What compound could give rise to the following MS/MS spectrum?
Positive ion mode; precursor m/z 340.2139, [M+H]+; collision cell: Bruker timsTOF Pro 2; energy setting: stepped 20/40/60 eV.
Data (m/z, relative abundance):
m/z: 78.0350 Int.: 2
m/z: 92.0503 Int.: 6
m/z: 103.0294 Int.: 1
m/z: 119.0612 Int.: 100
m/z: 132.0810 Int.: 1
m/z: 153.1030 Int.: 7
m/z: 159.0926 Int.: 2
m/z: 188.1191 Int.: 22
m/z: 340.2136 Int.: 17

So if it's [M+H]+, the molecule itself is 340.2139 - 1.0073 = 339.2066 Da.
21 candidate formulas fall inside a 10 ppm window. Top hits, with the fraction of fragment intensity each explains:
C16H26FN5O2 -1.3 ppm, 100%
C19H25N5O +2.1 ppm, 100%
C17H30N3O2P -2.8 ppm, 100%
C18H30ClN3O -3.3 ppm, 99%
C16H29N5OS -7.8 ppm, 100%
Coverage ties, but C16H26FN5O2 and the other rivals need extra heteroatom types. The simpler C19H25N5O is right (+2.1 ppm; RDBE 10).
Main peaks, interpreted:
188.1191 C11H14N3+, loss of C8H12N2O
153.1030 C8H13N2O+, loss of C11H13N3
119.0612 C7H7N2+, loss of C12H19N3O
92.0503 C6H6N+, loss of C13H20N4O
Final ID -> CN(C)Cc1cc(OC2CCN(Cc3cc(C#N)n(C)c3)C2)ccn1 | C19H25N5O
